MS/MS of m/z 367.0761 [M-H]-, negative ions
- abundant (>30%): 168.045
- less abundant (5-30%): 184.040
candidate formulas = C19H16N2O4S (+0.8 ppm), C12H22ClN4O3PS (-1.4 ppm), C12H8F4N10 (-9.7 ppm); 153 CHNOPSFCl formulas within 10 ppm
formula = C19H16N2O4S
fragments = 168.045 C11H6NO-
smiles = CCOc1ccc(NS(=O)(=O)c2ccc3c4c(cccc24)C(=O)N3)cc1
name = N-(4-ethoxyphenyl)-3-oxo-2-azatricyclo[6.3.1.0,4,12]dodeca-1(11),4(12),5,7,9-pentaene-9-sulfonamide
instrument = Bruker timsTOF Pro 2
collision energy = 60 eV
ccs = 187.4
